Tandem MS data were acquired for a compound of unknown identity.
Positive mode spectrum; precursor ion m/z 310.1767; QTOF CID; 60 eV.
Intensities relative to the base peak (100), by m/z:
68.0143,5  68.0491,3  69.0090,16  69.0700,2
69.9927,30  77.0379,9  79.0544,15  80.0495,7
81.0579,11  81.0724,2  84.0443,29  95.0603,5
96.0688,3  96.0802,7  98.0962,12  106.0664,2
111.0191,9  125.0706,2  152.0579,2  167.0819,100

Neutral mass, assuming [M+H]+: 310.1767 - 1.0073 = 309.1694 Da.
10 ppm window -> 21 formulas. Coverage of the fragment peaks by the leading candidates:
C15H23N3O4 +1.8 ppm, 99%
C13H28NO5P -3.5 ppm, 66%
C9H24N7O3P +5.2 ppm, 55%
C13H20FN7O -6.2 ppm, 85%
C10H21F2N7O2 -9.9 ppm, 56%
In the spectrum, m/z 69.9927 is attributed to C2NO2+ from C15H23N3O4, which C13H20FN7O cannot reproduce.
Looks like C15H23N3O4 is the answer: fragments fit, +1.8 ppm, RDBE 6.
Candidate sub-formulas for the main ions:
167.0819 C8H11N2O2+, loss of C7H13NO2
98.0962 C6H12N+, loss of C9H12N2O4
84.0443 C4H6NO+, loss of C11H18N2O3
81.0579 C5H7N+, loss of C10H17N2O4
79.0544 C6H7+, loss of C9H17N3O4
69.9927 C2NO2+, loss of C13H24N2O2
69.0090 C2HN2O+, loss of C13H23NO3
Structural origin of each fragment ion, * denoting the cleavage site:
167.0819 *C(=O)Nc1cc(C(C)(C)C)on1
69.9927 *NC(=O)C(*)=O
Answer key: N-(5-tert-butyl-1,2-oxazol-3-yl)-2-(2,6-dimethylmorpholin-4-yl)-2-oxoacetamide (C15H23N3O4); SMILES CC1CN(C(=O)C(=O)Nc2cc(C(C)(C)C)on2)CC(C)O1
